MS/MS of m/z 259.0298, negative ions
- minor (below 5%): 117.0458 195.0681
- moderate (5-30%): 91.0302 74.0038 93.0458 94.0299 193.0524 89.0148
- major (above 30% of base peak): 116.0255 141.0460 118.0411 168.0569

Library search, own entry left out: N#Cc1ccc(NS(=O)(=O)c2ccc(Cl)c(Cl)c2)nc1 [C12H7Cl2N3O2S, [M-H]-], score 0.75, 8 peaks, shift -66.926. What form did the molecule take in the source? [M-H]-. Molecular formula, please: C11H8N4O2S. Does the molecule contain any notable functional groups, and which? nitrile; sulfonamide; pyridine. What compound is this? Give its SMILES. N#Cc1ccnc(NS(=O)(=O)c2cccnc2)c1. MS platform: Bruker timsTOF Pro 2. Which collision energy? 40 eV. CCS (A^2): 152.2.
